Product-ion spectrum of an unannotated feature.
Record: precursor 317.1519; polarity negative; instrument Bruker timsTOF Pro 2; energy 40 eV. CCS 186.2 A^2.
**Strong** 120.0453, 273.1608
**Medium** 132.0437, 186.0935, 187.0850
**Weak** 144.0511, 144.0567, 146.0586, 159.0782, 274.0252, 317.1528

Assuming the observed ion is [M-H]-, M is 317.1519 + 1.0073 = 318.1592 Da.
Candidate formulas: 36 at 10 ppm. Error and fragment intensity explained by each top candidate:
C8H24FN6O4P +3.5 ppm, 98%
C17H22N2O4 +3.8 ppm, 95%
C10H19FN8O3 +8.7 ppm, 98%
Fragment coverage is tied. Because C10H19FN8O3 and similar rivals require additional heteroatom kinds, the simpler C17H22N2O4 is chosen (+3.8 ppm; RDBE 8).
Reading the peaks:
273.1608 C16H21N2O2-, loss of carbon dioxide (CO2)
186.0935 C12H12NO-, loss of C5H9NO3
120.0453 C7H6NO-, loss of C10H15NO3
Parts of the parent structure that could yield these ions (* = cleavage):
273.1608 *c1cccc(C(=O)N2CC(C)C(N3CCOCC3)C2)c1
186.0935 *c1cccc(C(=O)N2CC(*)C(C)C2)c1
Identity: 3-[3-methyl-4-(morpholin-4-yl)pyrrolidine-1-carbonyl]benzoic acid, C17H22N2O4, structure CC1CN(C(=O)c2cccc(C(=O)O)c2)CC1N1CCOCC1.
